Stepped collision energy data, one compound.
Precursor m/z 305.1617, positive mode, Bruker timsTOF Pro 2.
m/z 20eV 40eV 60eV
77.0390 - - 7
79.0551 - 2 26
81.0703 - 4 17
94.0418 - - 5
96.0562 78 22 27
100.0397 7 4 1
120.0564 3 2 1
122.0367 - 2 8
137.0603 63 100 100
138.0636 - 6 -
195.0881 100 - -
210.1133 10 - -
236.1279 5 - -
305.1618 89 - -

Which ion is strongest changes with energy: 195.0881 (C8H11N4O2+) at the low end, 137.0603 (C8H9O2+) at the high end.
Adduct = [M+H]+
Fragments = 210.1133 C11H16NO3+, 195.0881 C8H11N4O2+, 137.0603 C8H9O2+, 96.0562 C4H6N3+, 81.0703 C6H9+, 79.0551 C6H7+
Formula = C15H20N4O3
Smiles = CCc1oc(C(=O)N2CC(OC)CC2c2ncn[nH]2)cc1C
